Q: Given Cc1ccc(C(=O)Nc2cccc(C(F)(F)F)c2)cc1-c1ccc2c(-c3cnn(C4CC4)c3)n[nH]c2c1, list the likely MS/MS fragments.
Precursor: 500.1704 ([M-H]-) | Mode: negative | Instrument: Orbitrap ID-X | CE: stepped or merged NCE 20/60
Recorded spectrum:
INTENSE, >30%: 500.1682 [C28H21F3N5O-]
MODERATE, 5-30%: 160.0375 [C7H5F3N-]	186.0165
FAINT, <5%: 166.0104 [C8H2F2NO-]
